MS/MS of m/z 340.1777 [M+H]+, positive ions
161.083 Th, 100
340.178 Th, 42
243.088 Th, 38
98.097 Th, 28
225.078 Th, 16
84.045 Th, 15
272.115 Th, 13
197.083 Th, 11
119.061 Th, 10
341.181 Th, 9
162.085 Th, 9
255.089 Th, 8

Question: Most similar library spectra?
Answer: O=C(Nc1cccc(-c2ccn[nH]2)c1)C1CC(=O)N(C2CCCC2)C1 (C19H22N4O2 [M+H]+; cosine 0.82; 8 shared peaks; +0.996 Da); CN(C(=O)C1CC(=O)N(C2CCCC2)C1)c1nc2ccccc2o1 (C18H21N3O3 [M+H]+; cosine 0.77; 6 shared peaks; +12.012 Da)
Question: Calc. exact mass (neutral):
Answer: 339.1695
Question: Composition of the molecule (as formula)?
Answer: C18H21N5O2
Question: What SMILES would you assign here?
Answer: O=C(Nc1ccccc1-c1nnc[nH]1)C1CC(=O)N(C2CCCC2)C1
Question: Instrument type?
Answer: Bruker timsTOF Pro 2
Question: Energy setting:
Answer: 20/40/60 eV combined
Question: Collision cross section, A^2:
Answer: 178.5
